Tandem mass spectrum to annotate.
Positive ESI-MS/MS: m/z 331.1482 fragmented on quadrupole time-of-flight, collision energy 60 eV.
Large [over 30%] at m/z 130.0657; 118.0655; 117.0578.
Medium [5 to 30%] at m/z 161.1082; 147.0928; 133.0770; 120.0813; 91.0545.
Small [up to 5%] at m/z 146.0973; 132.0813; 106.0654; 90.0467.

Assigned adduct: [M+H]+. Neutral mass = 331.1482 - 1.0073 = 330.1409 Da.
Accurate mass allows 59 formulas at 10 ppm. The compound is C18H22N2O2S (+2.2 ppm, 9 rings plus double bonds).
Explaining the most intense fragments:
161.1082 C10H13N2+, loss of C8H10O2S
147.0928 C9H11N2+, loss of C9H12O2S
133.0770 C8H9N2+, loss of C10H14O2S
130.0657 C9H8N+, loss of C9H15NO2S
118.0655 C8H8N+, loss of C10H15NO2S
117.0578 C8H7N+, loss of C10H16NO2S
91.0545 C7H7+, loss of C11H16N2O2S; benzyl/tropylium
Fragment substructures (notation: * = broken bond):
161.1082 *N1CCN(C)Cc2ccccc21
147.0928 *N1CCN(*)c2ccccc2C1
130.0657 *CN(C)Cc1ccccc1*
118.0655 *c1ccccc1CN(*)C
We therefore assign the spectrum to CCc1ccccc1S(=O)(=O)N1CCN(C)Cc2ccccc21, a compound of formula C18H22N2O2S.
